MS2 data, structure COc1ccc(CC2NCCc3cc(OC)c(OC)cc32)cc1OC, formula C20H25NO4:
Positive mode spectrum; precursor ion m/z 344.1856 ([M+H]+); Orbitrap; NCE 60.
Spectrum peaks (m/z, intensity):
strong (>30%): 151.075 [C9H11O2+] 158.073 [C11H10O+] 192.102 [C11H14NO2+]
medium (5-30%): 107.049 [C7H7O+] 174.068 [C11H10O2+] 176.071 [C10H10NO2+] 177.079 [C10H11NO2+] 189.091 [C12H13O2+]
